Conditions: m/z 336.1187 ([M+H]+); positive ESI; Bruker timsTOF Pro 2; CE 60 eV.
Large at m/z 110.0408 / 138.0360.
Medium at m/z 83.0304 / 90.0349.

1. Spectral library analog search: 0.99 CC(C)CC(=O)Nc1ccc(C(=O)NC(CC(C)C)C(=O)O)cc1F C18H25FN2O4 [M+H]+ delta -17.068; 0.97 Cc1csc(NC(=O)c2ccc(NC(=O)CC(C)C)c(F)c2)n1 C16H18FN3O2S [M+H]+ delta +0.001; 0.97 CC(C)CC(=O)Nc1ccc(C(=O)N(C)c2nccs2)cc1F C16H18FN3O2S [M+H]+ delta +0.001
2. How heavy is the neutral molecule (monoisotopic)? 335.1104
3. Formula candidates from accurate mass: C16H18FN3O2S (+3.1 ppm), C11H19ClFN7S (+5.7 ppm), C15H17F4NO3 (-9.0 ppm), C10H23FNO8P (-9.3 ppm); 69 CHNOPSFCl formulas within 10 ppm
4. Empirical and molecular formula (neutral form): C16H18FN3O2S
5. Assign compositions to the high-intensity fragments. 138.0360 C7H5FNO+, 110.0408 C6H5FN+
6. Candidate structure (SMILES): Cc1cnc(NC(=O)c2ccc(NC(=O)CC(C)C)c(F)c2)s1
